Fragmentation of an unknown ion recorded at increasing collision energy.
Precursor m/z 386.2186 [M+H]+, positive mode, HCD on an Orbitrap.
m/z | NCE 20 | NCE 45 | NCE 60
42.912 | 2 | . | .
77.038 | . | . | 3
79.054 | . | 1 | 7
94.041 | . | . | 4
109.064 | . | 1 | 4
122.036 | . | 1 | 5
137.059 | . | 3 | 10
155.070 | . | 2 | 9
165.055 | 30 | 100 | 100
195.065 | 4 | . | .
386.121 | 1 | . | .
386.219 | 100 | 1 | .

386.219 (C20H28N5O3+) is most intense at low collision energy but is overtaken by 165.055 (C9H9O3+) at high collision energy.
Assign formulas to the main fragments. 165.055 C9H9O3+; 137.059 C8H9O2+. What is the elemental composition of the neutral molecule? C20H27N5O3. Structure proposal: CCNc1cc(C)nc(N2CCN(C(=O)c3ccc(OC)c(OC)c3)CC2)n1.
